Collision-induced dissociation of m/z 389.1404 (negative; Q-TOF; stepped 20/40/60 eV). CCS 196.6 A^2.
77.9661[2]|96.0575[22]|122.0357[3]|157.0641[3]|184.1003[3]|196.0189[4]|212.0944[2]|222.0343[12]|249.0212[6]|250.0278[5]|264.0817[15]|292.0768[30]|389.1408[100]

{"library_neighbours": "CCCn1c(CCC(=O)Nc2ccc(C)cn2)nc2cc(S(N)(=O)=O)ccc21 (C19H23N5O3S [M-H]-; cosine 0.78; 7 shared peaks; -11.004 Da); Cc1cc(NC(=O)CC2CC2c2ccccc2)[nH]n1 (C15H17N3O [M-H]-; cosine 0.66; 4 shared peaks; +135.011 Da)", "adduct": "[M-H]-", "formula": "C17H22N6O3S", "rdbe": "10", "smiles": "CCCn1c(CCC(=O)Nc2cc(C)n[nH]2)nc2cc(S(N)(=O)=O)ccc21"}
